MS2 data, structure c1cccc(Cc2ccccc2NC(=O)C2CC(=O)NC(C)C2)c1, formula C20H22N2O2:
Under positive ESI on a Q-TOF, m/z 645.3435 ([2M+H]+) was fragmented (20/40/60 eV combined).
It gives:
strong (>30%): 140.071 [C7H10NO2+] 323.176 [C20H23N2O2+]
medium (5-30%): 91.054 [C7H7+] 112.075 [C6H10NO+] 184.112 [C13H14N+] 306.149 [C20H20NO2+]
weak (<5%): 96.045 [C5H6NO+] 106.066 [C7H8N+] 122.060 [C7H8NO+]
